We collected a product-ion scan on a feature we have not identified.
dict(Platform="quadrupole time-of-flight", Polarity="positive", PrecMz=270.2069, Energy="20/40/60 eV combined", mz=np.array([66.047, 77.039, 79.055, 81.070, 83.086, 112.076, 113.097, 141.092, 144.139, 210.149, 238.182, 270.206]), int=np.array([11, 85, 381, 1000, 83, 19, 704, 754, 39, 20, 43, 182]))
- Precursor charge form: [M+H]+
- Uncharged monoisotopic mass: 269.1991
- Precursor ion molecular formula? C15H28NO3+
- Key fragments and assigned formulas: 238.182 C14H24NO2+; 144.139 C8H18NO+; 141.092 C8H13O2+; 113.097 C7H13O+; 83.086 C6H11+; 81.070 C6H9+; 79.055 C6H7+; 77.039 C6H5+
- What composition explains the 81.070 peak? C6H9+
- Annotated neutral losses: CH4O (methanol) to 238.182
- Identify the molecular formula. C15H27NO3
- What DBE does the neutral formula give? 3
- Substructure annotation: amide, methoxy
- Best-matching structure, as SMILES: COCCC1(C(=O)N(C)CC2CCCCO2)CCC1
